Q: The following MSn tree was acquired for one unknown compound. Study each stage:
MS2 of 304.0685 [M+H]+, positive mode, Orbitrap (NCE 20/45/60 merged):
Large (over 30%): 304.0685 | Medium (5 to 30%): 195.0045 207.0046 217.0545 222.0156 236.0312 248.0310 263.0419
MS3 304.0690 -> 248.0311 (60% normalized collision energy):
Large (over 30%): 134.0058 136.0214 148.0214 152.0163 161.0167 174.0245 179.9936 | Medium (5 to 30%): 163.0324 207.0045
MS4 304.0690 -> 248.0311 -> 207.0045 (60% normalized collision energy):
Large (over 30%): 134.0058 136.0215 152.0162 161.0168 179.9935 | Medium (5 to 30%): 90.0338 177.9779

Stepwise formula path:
C13H14N5S2+ -(C2H4N2)-> C11H10N3S2+ -(C2H3N)-> C9H7N2S2+
Give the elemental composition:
C13H13N5S2
Annotation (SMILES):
CNc1nc(-c2cccc(-c3csc(NC)n3)n2)cs1
